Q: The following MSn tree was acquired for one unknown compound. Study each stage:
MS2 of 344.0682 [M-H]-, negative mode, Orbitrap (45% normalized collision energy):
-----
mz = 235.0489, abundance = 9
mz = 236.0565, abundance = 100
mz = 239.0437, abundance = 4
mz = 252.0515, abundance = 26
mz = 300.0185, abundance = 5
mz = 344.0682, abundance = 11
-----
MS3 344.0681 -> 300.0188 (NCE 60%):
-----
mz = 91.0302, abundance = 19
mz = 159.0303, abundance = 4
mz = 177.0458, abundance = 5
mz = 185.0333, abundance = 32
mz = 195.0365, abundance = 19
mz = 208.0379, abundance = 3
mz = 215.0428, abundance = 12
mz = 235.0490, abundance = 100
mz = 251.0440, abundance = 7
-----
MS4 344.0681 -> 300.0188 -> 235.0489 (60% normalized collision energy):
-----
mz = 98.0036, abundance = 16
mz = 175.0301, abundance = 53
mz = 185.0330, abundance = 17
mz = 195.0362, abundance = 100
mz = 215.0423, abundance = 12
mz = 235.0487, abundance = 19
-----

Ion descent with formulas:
C14H13F3N3O2S- -(C2H6N)-> C12H7F3N2O2S- -(HO2S)-> C12H6F3N2-
1. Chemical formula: C14H14F3N3O2S
2. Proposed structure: CN(C)S(=O)(=O)c1ccc(Nc2cccc(C(F)(F)F)c2)nc1
3. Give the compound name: N,N-dimethyl-6-[3-(trifluoromethyl)anilino]-3-pyridinesulfonamide
